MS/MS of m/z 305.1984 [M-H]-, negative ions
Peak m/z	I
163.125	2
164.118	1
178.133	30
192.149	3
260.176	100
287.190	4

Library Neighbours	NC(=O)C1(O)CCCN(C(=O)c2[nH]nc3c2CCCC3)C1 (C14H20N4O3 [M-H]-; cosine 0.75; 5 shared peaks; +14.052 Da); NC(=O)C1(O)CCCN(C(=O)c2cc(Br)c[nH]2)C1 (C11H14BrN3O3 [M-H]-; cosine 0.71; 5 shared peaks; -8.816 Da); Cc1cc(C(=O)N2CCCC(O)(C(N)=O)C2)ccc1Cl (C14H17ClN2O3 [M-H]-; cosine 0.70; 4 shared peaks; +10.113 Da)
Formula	C16H26N4O2
Smiles	CC(C)c1cc(N2CCCC(O)(C(N)=O)C2)nc(C(C)C)n1
Instrument	Bruker timsTOF Pro 2
Collision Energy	40 eV
Ccs	184.4
